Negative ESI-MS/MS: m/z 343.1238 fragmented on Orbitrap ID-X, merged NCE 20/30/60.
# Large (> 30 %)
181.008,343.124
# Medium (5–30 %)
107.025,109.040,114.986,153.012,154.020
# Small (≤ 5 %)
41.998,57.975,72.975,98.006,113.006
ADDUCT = [M-H]-
NEUTRAL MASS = 344.1307
FORMULA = C17H20N4O2S
GROUPS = amide, aniline nitrogen, thioether, benzene ring, piperazine, pyrimidine
SMILES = Cc1cc(=O)nc(SCC(=O)N2CCN(c3ccccc3)CC2)[nH]1
